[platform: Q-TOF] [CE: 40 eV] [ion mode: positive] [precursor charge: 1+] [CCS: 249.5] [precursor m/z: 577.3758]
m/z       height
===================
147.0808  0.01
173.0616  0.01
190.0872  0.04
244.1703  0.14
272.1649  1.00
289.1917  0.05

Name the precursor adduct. [2M+H]+. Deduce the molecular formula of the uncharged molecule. C17H24N2O2. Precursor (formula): C34H49N4O4+. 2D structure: O(C)c1cccc2c1CCC2(N)C(=O)NC1CC(C)(C)C1.
